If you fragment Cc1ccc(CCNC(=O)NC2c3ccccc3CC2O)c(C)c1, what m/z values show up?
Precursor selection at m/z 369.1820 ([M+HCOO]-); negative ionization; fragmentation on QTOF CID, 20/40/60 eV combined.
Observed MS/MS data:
(369.1839 4)
(323.1765 36) "C20H23N2O2-"
(305.1665 84) "C20H21N2O-"
(163.0894 2) "C9H11N2O-"
(148.0763 16) "C9H10NO-"
(130.0661 100) "C9H8N-"
Collision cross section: 196.0
